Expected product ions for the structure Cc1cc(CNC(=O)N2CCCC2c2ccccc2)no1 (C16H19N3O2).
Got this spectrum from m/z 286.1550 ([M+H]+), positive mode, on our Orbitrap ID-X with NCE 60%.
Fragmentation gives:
43.0177: 3 = C2H3O+ | 69.0331: 8 = C4H5O+ | 84.0440: 6 = C4H6NO+ | 91.0538: 100 = C7H7+ | 95.0487: 3 | 103.0538: 4 = C8H7+ | 105.0330: 15 | 106.0647: 5 = C7H8N+ | 113.0705: 9 = C5H9N2O+ | 114.0545: 14 | 115.0539: 3 = C9H7+ | 116.0616: 14 = C9H8+ | 129.0695: 18 = C10H9+ | 131.0851: 84 = C10H11+ | 146.0959: 5 = C10H12N+
